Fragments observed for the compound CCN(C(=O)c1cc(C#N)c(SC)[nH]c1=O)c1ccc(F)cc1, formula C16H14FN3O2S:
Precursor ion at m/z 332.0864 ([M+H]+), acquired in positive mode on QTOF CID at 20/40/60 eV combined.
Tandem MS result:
195.0044 7 | 193.0072 100 | 145.0039 49 | 140.0874 18 | 125.0171 5 | 117.0087 11 | 111.0484 5 | 89.0133 12
CCS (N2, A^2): 171.6
